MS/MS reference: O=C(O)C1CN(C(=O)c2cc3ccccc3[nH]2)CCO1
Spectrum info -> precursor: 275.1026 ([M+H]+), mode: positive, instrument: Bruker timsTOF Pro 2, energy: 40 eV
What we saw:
above 30% of base peak: 144.0449 [C9H6NO+],116.0503 [C8H6N+] | 5-30%: 89.0388,86.0603 [C4H8NO+] | below 5%: 130.0502 [C5H8NO3+]
CCS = 160.0
